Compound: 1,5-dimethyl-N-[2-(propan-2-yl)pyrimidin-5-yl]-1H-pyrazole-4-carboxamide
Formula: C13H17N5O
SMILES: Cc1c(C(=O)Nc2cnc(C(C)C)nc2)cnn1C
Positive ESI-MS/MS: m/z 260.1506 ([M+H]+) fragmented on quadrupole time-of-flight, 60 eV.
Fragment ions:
big peaks (30-100%): m/z 123.056 [C6H7N2O+]
mid-size peaks (5-30%): m/z 122.072 [C6H8N3+], 148.051 [C7H6N3O+]
small peaks (0-5%): m/z 82.029, 95.061 [C5H7N2+], 138.103 [C7H12N3+]
CCS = 166.5
